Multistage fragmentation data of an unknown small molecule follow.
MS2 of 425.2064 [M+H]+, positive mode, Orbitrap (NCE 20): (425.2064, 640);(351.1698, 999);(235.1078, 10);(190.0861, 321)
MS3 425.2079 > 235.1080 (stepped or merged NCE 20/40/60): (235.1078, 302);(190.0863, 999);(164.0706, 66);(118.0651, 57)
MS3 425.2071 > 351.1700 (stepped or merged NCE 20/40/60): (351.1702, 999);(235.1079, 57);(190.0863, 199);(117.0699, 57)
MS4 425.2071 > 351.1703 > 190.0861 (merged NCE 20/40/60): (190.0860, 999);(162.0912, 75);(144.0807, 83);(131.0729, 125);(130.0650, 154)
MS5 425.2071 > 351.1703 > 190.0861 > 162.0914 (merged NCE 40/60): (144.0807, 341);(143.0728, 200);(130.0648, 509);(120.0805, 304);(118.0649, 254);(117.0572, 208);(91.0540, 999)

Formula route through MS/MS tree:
C24H29N2O5+ -(C12H14O2)-> C12H15N2O3+
C24H29N2O5+ -(C3H6O2)-> C21H23N2O3+ -(C10H11NO)-> C11H12NO2+ -(CO)-> C10H12NO+
{"formula": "C24H28N2O5", "class": "Amino acids, peptides, and analogues", "name": "benazepril", "smiles": "CCOC(=O)C(CCc1ccccc1)NC1CCc2ccccc2N(CC(=O)O)C1=O"}
